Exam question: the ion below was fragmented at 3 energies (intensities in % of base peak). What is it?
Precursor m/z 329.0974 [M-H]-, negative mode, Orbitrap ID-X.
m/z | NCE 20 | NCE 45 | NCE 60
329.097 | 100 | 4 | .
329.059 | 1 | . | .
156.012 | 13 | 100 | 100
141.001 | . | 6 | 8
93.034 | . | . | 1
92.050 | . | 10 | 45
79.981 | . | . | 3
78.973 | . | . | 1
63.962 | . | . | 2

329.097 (C17H17N2O3S-) is most intense at low collision energy but is overtaken by 156.012 (C6H6NO2S-) at high collision energy.
Question: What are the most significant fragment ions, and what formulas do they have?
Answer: 156.012 C6H6NO2S-, 92.050 C6H6N-
Question: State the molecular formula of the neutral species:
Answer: C17H18N2O3S
Question: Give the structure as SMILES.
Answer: O=C1CC(CNS(=O)(=O)c2ccccc2)CN1c1ccccc1
